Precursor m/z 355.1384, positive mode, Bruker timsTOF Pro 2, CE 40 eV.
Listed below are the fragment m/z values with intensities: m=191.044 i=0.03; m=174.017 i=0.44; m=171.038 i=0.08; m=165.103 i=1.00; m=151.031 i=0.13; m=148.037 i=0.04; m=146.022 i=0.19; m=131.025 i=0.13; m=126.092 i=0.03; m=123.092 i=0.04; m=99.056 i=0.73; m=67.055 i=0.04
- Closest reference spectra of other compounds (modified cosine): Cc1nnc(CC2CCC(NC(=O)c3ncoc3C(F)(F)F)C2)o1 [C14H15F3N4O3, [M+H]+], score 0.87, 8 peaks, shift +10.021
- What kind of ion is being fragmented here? [M+H]+
- Possible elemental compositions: C16H17F3N4O2 (+2.2 ppm), C16H26ClF2O2P (-4.5 ppm), C11H20F2N6O3S (+7.2 ppm); 83 CHNOPSFCl formulas within 10 ppm
- What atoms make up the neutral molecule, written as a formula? C16H17F3N4O2
- Which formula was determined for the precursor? C16H18F3N4O2+
- Interpreted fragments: 191.044 C7H6F3N2O+; 174.017 C7H3F3NO+; 148.037 C6H5F3N+; 146.022 C6H3F3N+; 99.056 C4H7N2O+; 67.055 C5H7+
- Functional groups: amide; pyridine; trifluoromethyl
- Any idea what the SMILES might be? FC(F)(F)c1cnccc1C(=O)NC1CCC(Cc2nnc(C)o2)C1
